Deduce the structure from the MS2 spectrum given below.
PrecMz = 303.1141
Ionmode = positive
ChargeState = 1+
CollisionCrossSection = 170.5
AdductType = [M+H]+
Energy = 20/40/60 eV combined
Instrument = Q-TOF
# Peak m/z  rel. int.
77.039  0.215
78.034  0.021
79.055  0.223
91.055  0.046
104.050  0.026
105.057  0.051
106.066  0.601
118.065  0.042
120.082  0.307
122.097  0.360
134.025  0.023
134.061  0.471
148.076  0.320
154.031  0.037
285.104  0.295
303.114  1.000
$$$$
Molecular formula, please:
C16H15FN2O3
Detected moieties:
carboxylic acid; amide; aniline nitrogen; benzene ring; aryl fluoride
SMILES:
CN(C)c1cccc(C(=O)Nc2ccc(F)c(C(=O)O)c2)c1
Name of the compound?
5-[3-(dimethylamino)benzamido]-2-fluorobenzoic acid
